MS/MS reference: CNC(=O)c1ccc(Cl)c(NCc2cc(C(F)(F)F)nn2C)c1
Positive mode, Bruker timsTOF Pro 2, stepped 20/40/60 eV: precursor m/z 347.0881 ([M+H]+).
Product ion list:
{"data": [[307.0766, 100, "C14H13ClFN4O+"], [134.0720, 43], [135.0796, 31], [163.0484, 30, "C6H6F3N2+"], [316.0471, 20, "C13H10ClF3N3O+"], [94.0532, 11], [131.0423, 8], [120.0561, 6], [327.0830, 5, "C14H14ClF2N4O+"], [91.0552, 5], [245.0221, 5], [93.0456, 4], [144.0499, 4, "C6H6F2N2+"], [143.0425, 4], [197.0475, 3, "C9H10ClN2O+"], [252.0742, 3, "C12H9F3N3+"]]}
CCS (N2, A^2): 190.4
